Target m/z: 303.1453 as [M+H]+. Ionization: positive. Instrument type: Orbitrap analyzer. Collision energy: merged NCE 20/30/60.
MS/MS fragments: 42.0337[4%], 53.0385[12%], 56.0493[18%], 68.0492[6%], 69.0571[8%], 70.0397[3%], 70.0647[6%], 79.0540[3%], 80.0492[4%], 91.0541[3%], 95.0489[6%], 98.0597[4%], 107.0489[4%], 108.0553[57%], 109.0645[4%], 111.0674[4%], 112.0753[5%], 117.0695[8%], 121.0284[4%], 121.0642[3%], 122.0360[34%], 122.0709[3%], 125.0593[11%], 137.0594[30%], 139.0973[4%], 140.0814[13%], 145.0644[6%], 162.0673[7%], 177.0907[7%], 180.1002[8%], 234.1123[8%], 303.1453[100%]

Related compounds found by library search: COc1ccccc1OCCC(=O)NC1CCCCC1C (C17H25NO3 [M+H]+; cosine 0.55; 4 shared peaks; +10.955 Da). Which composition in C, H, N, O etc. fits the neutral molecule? C15H18N4O3. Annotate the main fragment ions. 137.0594 C8H9O2+; 122.0360 C7H6O2+; 108.0553 C5H6N3+. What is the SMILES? O=C(COc1ccccc1OC)N1CC(Cn2ccnn2)C1.
